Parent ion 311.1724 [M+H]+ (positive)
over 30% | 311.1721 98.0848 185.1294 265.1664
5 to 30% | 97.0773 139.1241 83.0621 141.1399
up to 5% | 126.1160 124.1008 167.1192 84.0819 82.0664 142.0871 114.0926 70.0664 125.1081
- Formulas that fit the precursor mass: C14H22N4O4 (+3.3 ppm), C12H24F2N4OS (+4.0 ppm), C14H23ClN6 (-6.9 ppm), C15H23FN4S (+7.7 ppm), C19H22N2O2 (-9.7 ppm); 24 CHNOPSFCl formulas within 10 ppm
- Composition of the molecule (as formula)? C14H22N4O4
- Which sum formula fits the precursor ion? C14H23N4O4+
- Interpreted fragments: 265.1664 C13H21N4O2+; 185.1294 C9H17N2O2+; 141.1399 C8H17N2+; 139.1241 C8H15N2+; 126.1160 C7H14N2+; 98.0848 C5H10N2+; 97.0773 C5H9N2+; 83.0621 C4H7N2+
- SMILES: O=C(O)C(CC)N1CCN(CC(=O)Nc2cc(C)on2)CC1
- State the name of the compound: 2-(4-{[(5-methyl-1,2-oxazol-3-yl)carbamoyl]methyl}piperazin-1-yl)butanoic acid
- Instrument: Bruker timsTOF Pro 2
- Which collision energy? stepped 20/40/60 eV
- CCS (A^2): 176.7
